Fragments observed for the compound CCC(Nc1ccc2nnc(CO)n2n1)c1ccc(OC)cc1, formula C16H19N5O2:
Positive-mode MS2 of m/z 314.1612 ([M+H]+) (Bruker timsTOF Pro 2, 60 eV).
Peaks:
peaks = {
    65.0394: 2,
    77.0394: 9,
    78.0471: 6,
    91.0547: 38,
    94.0421: 3,
    109.0648: 2,
    115.0554: 3,
    119.0499: 4,
    121.0654: 100,
    134.0730: 5,
    148.0627: 34
}
Ion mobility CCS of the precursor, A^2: 177.5
